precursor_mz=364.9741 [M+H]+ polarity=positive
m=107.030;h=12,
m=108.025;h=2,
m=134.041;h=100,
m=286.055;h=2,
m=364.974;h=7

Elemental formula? C15H7BrF2N2O2
Can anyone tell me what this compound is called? 2-[(5-bromo-6-fluoro-2-oxo-2,3-dihydro-1,3-benzoxazol-3-yl)methyl]-5-fluorobenzonitrile
Best-matching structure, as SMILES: c1cc(F)cc(C#N)c1Cn1c(=O)oc2cc(F)c(Br)cc21
Instrument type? Bruker timsTOF Pro 2
CE: stepped 20/40/60 eV
CCS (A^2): 166.2
